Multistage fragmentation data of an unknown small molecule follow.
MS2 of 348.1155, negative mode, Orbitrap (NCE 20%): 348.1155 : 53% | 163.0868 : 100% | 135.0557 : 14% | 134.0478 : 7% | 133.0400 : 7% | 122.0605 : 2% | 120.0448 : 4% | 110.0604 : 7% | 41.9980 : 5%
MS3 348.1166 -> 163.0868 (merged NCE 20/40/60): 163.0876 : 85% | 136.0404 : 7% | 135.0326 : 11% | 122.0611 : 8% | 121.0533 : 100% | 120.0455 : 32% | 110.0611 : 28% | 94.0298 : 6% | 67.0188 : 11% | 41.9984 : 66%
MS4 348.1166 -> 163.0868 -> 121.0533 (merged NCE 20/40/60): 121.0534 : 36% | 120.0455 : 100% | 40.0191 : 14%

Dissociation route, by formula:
C17H16F2N3O3- -(C8H5F2NO2)-> C9H11N2O- -(C2H4N)-> C7H7NO-
Question: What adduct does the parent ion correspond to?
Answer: [M-H]-
Question: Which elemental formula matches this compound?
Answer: C17H17F2N3O3
Question: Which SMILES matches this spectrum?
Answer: CC(C(=O)Nc1cccc(OC(F)F)c1)n1nc2c(cc1=O)CCC2
